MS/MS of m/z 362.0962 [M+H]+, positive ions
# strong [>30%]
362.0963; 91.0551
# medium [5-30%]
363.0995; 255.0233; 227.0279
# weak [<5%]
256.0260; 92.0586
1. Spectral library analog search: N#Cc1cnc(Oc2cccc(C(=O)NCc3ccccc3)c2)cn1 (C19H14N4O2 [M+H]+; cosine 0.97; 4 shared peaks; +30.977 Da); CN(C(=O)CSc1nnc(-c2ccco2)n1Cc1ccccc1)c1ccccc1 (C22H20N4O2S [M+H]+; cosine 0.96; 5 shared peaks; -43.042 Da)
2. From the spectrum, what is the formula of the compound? C20H15N3O2S
3. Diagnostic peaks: 91.0551 = benzyl/tropylium
4. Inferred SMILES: O=C(NCc1ccccc1)c1cccc(Oc2ncnc3sccc23)c1
5. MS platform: Bruker timsTOF Pro 2
6. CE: stepped 20/40/60 eV
7. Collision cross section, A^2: 195.3
